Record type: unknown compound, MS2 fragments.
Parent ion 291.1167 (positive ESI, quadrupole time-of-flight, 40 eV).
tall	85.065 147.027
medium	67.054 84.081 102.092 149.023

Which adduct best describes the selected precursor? [M+H]+. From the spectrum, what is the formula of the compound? C15H18N2O2S. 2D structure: O=C(NCc1csc2ccccc12)NCC1CCCO1. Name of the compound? 1-[(1-benzothiophen-3-yl)methyl]-3-[(oxolan-2-yl)methyl]urea.
